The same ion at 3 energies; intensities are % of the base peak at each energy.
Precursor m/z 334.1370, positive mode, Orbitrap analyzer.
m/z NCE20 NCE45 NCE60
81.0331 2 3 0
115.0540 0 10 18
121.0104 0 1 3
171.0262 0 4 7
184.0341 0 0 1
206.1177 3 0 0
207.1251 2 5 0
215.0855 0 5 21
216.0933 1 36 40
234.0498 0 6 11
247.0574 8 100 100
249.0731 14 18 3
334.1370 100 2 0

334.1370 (C20H20N3S+) is most intense at low collision energy but is overtaken by 247.0574 (C17H11S+) at high collision energy.
1. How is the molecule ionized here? [M+H]+
2. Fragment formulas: 249.0731 C17H13S+; 247.0574 C17H11S+; 234.0498 C16H10S+
3. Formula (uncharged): C20H19N3S
4. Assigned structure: c1ccc(Sc2cccc3ccccc23)c(CNC2=NCCN2)c1
